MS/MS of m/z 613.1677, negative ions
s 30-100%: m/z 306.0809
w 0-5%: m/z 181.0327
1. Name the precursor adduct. [2M-H]-
2. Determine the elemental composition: C15H17NO4S
3. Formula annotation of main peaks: 306.0809 C15H16NO4S-
4. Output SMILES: C#CCCC(NS(=O)(=O)c1ccc2c(c1)CCC2)C(=O)O
5. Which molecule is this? (2S)-2-(2,3-dihydro-1H-indene-5-sulfonamido)hex-5-ynoic acid
6. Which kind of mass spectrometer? Bruker timsTOF Pro 2
7. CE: 20 eV
8. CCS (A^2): 232.5
